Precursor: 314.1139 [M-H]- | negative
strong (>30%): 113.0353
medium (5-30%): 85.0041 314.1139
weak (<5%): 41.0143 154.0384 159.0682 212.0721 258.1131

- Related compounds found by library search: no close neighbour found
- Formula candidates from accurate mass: C12H21F3NO3P (+0.2 ppm), C11H26ClN3OS2 (+1.9 ppm), C16H17N3O4 (-2.3 ppm), C9H14FN9O3 (+2.6 ppm), C10H22ClN3O6 (+4.6 ppm); 20 CHNOPSFCl formulas within 5 ppm
- Chemical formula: C16H17N3O4
- Connectivity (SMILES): c1(C)ccc(C)c(N2C(=O)C3NN=C(C(=O)OCC)C3C2=O)c1
- MS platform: Orbitrap ID-X
- Collision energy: merged NCE 20/30/60
